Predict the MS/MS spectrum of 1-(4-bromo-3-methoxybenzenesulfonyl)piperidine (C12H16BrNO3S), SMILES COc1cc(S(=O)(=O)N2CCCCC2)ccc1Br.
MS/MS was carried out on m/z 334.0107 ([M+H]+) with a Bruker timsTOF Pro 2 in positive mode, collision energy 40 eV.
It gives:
Peak m/z  norm. int. %  annotation
78.047  33  C6H6+
84.081  72  C5H10N+
154.950  86  C6H4Br+
169.936  52  C6H3BrO+
184.960  100  C7H6BrO+
200.955  67
248.922  26  C7H6BrO3S+
Collision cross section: 164.3
